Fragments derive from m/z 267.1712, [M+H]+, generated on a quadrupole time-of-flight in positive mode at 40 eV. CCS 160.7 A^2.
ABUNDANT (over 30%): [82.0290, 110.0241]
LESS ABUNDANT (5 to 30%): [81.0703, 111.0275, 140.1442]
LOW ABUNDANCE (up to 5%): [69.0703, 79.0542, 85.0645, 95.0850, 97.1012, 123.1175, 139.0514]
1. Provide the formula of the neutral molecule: C14H22N2O3
2. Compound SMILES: CC(C)(C)C1OCCC1CNC(=O)Cc1ccon1
3. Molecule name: N-{[(2S,3R)-2-tert-butyloxolan-3-yl]methyl}-2-(1,2-oxazol-3-yl)acetamide
